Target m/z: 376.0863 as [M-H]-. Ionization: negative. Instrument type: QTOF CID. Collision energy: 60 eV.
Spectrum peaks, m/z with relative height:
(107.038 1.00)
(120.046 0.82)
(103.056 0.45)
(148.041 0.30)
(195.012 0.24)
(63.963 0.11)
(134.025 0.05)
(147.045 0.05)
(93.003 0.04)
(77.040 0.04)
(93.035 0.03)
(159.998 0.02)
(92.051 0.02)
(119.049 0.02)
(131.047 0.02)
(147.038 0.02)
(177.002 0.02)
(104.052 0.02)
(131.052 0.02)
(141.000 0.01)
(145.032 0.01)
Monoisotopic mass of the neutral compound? 377.0933. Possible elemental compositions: C18H19NO6S (+0.7 ppm), C10H14F2N9O3P (+2.8 ppm), C10H17FN9O2PS (-3.1 ppm), C13H23ClF2NO5P (-9.2 ppm), C14H23Cl2F2NO4 (-9.7 ppm); 127 CHNOPSFCl formulas within 10 ppm. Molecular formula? C18H19NO6S. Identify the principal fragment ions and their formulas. 195.012 C9H7O3S-, 148.041 C8H6NO2-, 120.046 C7H6NO-, 107.038 C6H5NO-, 63.963 O2S-. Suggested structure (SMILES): c1ccc(NC(=O)c2ccccc2S(=O)(=O)CC)cc1OCC(=O)OC.
